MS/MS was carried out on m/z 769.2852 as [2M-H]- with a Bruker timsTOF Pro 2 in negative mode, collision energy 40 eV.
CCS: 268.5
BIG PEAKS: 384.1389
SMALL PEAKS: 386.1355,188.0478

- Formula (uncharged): C20H23N3O3S
- Please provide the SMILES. Cc1c(O)ccc2c(CSc3nnc(C)n3C3CCCCC3)cc(=O)oc12
